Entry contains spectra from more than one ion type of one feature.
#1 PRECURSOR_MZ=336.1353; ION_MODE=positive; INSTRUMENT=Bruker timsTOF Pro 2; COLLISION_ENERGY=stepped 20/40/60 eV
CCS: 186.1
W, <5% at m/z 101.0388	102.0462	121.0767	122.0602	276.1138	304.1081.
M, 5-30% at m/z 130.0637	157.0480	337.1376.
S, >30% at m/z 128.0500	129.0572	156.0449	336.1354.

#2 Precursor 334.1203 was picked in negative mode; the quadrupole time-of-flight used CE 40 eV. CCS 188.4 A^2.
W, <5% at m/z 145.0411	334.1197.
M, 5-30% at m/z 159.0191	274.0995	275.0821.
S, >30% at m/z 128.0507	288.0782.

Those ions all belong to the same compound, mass 335.1280 from 336.1353 as [M+H]+, 335.1276 from 334.1203 as [M-H]-.
formula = C19H17N3O3
fragments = from the [M-H]- precursor, 288.0782 C17H10N3O2-, 275.0821 C17H11N2O2-, 274.0995 C17H12N3O-, 128.0507 C9H6N-
smiles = c1(NC(=O)c2cccc3ncccc23)ccc(N(C)C(=O)OC)cc1
name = methyl N-methyl-N-[4-(quinoline-5-amido)phenyl]carbamate
